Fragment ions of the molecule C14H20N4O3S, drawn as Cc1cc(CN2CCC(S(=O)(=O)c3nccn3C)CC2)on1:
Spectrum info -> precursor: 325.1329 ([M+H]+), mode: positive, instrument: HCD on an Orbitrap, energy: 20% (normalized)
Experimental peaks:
Abundant [over 30%]:
325.1329 [C14H21N4O3S+] 179.1180 [C10H15N2O+] 95.0603 [C5H7N2+]
Less abundant [5 to 30%]:
261.1712 243.0801 [C10H15N2O3S+] 83.0602 [C4H7N2+]
Low abundance [up to 5%]:
242.0958 [C10H16N3O2S+] 230.0904
